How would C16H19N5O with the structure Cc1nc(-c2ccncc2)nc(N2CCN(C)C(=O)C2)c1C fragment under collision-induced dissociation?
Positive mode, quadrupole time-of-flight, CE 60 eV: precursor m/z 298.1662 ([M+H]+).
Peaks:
strong (>30%): 105.0452 [C6H5N2+] 211.0983 [C12H11N4+] 213.1142 [C12H13N4+]
medium (5-30%): 117.0556 145.0765 [C9H9N2+] 184.0872 [C11H10N3+] 225.1134 [C13H13N4+]
